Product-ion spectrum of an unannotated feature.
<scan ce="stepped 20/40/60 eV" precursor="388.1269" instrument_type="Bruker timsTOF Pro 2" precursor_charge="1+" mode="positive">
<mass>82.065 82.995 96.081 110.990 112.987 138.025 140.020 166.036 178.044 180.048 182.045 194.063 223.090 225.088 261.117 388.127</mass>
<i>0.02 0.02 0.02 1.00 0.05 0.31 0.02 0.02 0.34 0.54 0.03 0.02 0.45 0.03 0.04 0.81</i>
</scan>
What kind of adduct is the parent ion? [M+H]+. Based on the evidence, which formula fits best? C18H21N5OS2. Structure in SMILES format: Cn1cc(-c2csc(CN3CCC(NC(=O)c4ccsc4)CC3)n2)cn1.
